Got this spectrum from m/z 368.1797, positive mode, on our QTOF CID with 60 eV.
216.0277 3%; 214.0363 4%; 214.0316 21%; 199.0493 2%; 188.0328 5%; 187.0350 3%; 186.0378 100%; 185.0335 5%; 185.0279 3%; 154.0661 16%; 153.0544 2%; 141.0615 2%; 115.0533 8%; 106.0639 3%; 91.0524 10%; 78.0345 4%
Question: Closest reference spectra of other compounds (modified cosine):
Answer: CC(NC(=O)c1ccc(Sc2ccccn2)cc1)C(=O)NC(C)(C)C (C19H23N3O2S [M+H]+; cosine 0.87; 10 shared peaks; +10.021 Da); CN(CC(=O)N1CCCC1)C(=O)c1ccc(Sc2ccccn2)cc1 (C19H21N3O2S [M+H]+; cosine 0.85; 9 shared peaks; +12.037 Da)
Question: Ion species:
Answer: [M+H]+
Question: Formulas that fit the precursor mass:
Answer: C21H25N3OS (+1.6 ppm), C20H27ClFNO2 (+2.7 ppm), C22H26NO2P (+6.3 ppm), C20H24F3NO2 (-9.5 ppm); 57 CHNOPSFCl formulas within 10 ppm
Question: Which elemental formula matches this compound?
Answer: C21H25N3OS
Question: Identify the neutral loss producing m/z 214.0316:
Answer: C9H18N2
Question: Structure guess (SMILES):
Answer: c1cc(C(=O)N2C3CCC2CN(CC)CC3)ccc1Sc1ccccn1
